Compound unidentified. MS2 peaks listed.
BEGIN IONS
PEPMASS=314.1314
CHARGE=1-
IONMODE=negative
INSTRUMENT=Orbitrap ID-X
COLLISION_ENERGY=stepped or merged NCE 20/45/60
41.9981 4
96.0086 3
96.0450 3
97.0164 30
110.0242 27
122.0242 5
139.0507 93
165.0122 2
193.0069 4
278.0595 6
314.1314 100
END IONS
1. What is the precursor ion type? [M-H]-
2. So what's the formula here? C14H19F2N3O3
3. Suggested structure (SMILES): O=C1NC(=O)C2CN(C(=O)NCC3CCCCC3(F)F)CC12
